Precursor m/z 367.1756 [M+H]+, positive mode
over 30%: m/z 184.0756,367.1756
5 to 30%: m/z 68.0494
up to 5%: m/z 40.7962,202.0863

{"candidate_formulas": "C16H26F3N2O2P (-0.2 ppm), C17H28F2O4S (+1.9 ppm), C20H22N4O3 (-2.4 ppm), C14H27ClF4N2O2 (-3.8 ppm), C17H31FO3S2 (-4.2 ppm); 35 CHNOPSFCl formulas within 5 ppm", "formula": "C20H22N4O3", "fragments": "184.0756 C12H10NO+, 68.0494 C4H6N+", "smiles": "CCc1nnc(C2CC(O)CN2C(=O)c2cc3ccc(C)cc3nc2C)o1", "instrument": "Orbitrap ID-X", "collision_energy": "NCE 15"}
